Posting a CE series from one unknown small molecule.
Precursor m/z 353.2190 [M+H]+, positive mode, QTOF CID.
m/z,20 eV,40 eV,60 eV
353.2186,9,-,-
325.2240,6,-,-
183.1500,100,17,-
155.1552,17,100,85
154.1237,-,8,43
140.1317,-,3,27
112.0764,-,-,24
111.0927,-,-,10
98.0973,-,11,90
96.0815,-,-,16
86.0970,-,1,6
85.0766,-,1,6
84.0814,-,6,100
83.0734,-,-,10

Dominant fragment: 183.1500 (C10H19N2O+) at low energy, 84.0814 (C5H10N+) at high energy.
1. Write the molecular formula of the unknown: C17H28N4O4
2. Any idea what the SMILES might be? CCCN1CCN(Cc2nnc(C3(OC)CCOC3)o2)C(C)(C)C1=O
3. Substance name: 4-{[5-(3-methoxyoxolan-3-yl)-1,3,4-oxadiazol-2-yl]methyl}-3,3-dimethyl-1-propylpiperazin-2-one
